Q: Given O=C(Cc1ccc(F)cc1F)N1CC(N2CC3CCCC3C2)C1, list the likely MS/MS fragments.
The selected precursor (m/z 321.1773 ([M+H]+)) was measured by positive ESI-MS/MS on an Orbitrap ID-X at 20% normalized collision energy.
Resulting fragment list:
tall, over 30%	321.1772,150.1277
medium, 5 to 30%	158.0599
short, up to 5%	124.1119,212.0884,164.1181
